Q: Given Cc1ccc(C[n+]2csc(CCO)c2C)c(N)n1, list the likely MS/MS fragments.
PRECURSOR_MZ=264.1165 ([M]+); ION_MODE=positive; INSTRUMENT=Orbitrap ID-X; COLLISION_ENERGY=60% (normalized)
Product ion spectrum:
peakList <- data.frame(mz = c(67.054, 94.065, 95.049, 104.049, 105.045, 106.052, 121.076),
  intensity = c(3.8, 37.6, 7.3, 16.8, 3.1, 7.4, 100.0),
  assignment = c(NA, "C6H8N+", NA, "C7H6N+", "C6H5N2+", "C6H6N2+", "C7H9N2+"))
